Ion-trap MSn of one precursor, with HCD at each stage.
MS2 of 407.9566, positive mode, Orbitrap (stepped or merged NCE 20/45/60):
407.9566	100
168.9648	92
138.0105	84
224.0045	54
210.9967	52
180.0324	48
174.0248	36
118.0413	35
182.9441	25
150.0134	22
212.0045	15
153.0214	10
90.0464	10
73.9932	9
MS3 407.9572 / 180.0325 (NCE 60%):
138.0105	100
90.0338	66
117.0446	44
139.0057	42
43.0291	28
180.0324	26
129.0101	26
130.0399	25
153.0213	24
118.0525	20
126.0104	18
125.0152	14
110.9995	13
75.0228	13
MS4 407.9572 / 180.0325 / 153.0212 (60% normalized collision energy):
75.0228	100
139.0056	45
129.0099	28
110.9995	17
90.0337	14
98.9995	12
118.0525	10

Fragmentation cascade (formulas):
C16H12BrClN3OS+, minus C8H5BrOS gives C8H7ClN3+, minus CHN gives C7H6ClN2+
Precursor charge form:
[M+H]+
From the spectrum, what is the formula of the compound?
C16H11BrClN3OS
Resolved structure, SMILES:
O=C(CSc1n[nH]c(-c2ccccc2Cl)n1)c1ccc(Br)cc1
